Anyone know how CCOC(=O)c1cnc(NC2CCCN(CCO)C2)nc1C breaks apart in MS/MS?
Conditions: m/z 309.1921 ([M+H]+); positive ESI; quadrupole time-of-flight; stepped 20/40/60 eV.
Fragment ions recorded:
peaks <- data.frame(mzs = c(84.0817, 100.0765, 128.1075, 192.0774, 202.0982, 220.1086, 248.1399, 309.1929),
  intensities = c(16.9, 11.2, 100.0, 4.0, 5.4, 30.7, 17.1, 88.4),
  label = c("C5H10N+", "C5H10NO+", "C7H14NO+", "C9H10N3O2+", "C11H12N3O+", "C11H14N3O2+", "C13H18N3O2+", "C15H25N4O3+"))
Ion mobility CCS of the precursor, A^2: 176.4
